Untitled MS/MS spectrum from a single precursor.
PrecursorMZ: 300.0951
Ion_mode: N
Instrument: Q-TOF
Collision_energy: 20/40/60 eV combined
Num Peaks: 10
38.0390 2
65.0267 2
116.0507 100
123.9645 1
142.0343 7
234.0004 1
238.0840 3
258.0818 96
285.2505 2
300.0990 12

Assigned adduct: [M-H]-. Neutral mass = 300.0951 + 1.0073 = 301.1024 Da.
formula_candidates=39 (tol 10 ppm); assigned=C16H13F2N3O; error=-1.0 ppm; rdbe=11
Identify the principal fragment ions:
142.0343 C6H4F2N2-, loss of C10H8NO
116.0507 C8H6N-, loss of C8H6F2N2O
Bond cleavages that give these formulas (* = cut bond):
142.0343 *Nc1cc(F)c(F)cc1N*
116.0507 *Cc1ccc(C#N)cc1
Identified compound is N-(2-{[(4-cyanophenyl)methyl]amino}-4,5-difluorophenyl)acetamide; C16H13F2N3O; CC(=O)Nc1cc(F)c(F)cc1NCc1ccc(C#N)cc1
